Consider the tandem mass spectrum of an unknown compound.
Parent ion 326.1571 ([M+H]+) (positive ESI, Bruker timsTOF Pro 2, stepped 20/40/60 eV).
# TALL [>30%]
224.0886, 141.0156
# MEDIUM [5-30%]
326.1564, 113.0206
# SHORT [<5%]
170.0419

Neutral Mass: 325.1489
Precursor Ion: C17H22F2NO3+
Fragments: 224.0886 C12H12F2NO+; 170.0419 C8H6F2NO+; 141.0156 C7H3F2O+; 113.0206 C6H3F2+
Formula: C17H21F2NO3
Rdbe: 7
Groups: amide; benzene ring; piperidine; aryl fluoride
Smiles: O=C(c1cccc(F)c1F)N1CCC(OCC2CCOC2)CC1
Name: 1-(2,3-difluorobenzoyl)-4-[(oxolan-3-yl)methoxy]piperidine
